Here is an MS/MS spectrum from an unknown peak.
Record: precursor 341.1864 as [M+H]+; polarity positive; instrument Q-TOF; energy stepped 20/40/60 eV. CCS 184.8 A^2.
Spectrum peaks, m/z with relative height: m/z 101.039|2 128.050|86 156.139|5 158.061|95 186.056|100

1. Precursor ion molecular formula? C20H25N2O3+
2. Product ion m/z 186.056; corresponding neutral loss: C9H17NO
3. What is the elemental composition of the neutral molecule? C20H24N2O3
4. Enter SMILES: CCOC1CC2(CCN(C(=O)Cn3ccc4ccccc4c3=O)C2)C1
